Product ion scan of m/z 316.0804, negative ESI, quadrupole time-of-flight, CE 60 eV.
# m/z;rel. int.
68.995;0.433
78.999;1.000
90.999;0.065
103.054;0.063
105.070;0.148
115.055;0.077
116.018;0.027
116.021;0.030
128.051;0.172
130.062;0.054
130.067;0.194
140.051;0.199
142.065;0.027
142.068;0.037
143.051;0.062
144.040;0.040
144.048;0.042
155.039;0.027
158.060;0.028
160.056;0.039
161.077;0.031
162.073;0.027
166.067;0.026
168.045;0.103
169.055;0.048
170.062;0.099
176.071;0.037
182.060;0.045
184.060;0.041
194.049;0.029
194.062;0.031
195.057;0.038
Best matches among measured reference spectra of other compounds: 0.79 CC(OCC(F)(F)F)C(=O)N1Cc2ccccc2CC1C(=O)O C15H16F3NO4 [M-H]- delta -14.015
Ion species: [M-H]-
Formula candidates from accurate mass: C12H17ClFN5S (-0.1 ppm), C14H14F3NO4 (+0.6 ppm), C9H17F2N3O5S (+6.2 ppm), C7H17F2N7OS2 (-8.6 ppm), C12H16FN3O4S (+9.8 ppm); 57 CHNOPSFCl formulas within 10 ppm
Molecular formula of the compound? C14H14F3NO4
Substructures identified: carboxylic acid, amide, benzene ring, trifluoromethyl
Give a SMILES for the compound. O=C(O)C1Cc2ccccc2CN1C(=O)COCC(F)(F)F
Name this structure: 2-[2-(2,2,2-trifluoroethoxy)acetyl]-1,2,3,4-tetrahydroisoquinoline-3-carboxylic acid
